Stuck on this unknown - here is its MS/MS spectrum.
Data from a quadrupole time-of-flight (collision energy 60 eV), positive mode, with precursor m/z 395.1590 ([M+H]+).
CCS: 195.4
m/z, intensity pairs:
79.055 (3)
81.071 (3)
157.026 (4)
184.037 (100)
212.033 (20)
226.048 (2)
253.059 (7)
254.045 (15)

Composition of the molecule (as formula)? C20H21F3N2O3. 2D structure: Cc1oc(-c2cccc(C(F)(F)F)c2)nc1C(=O)N1CCOC2(CCCC2)C1.
